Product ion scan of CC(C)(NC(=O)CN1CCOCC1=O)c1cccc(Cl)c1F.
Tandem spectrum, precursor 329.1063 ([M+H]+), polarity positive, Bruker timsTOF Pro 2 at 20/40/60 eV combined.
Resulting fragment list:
86.0612 229 C4H8NO+
107.0302 38
114.0558 383 C5H8NO2+
142.0508 727 C6H8NO3+
143.0068 999
159.0769 73 C6H11N2O3+
171.0378 605 C9H9ClF+
CCS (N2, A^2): 168.7
